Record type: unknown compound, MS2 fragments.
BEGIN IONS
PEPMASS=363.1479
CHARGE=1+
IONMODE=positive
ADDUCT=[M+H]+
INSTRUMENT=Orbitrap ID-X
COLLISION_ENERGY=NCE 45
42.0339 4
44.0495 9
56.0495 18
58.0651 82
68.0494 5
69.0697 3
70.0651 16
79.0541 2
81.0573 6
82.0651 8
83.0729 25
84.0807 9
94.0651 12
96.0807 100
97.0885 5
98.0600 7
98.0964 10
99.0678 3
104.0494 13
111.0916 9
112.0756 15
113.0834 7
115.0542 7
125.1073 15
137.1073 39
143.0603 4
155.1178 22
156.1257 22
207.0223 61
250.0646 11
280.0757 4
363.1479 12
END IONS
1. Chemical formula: C17H22N4O3S
2. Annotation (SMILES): CN1CCC2OCCN(S(=O)(=O)c3cnn(-c4ccccc4)c3)C2C1
